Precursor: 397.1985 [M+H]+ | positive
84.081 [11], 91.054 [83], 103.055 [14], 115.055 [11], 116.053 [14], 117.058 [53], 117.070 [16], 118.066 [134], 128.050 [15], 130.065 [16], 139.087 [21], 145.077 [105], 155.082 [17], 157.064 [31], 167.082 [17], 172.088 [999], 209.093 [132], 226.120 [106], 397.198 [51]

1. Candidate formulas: C17H33O8P (-0.2 ppm), C20H24N6O3 (+0.6 ppm), C14H28F4N2O6 (+7.3 ppm), C17H34ClN2O4P (-8.2 ppm); 87 CHNOPSFCl formulas within 10 ppm
2. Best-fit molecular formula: C20H24N6O3
3. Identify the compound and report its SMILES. CC(NC(=O)CCN1C(=O)NC2(CCCC2)C1=O)c1ccc(-n2cncn2)cc1
4. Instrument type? Bruker timsTOF Pro 2
5. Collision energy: 20/40/60 eV combined
6. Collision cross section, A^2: 187.4
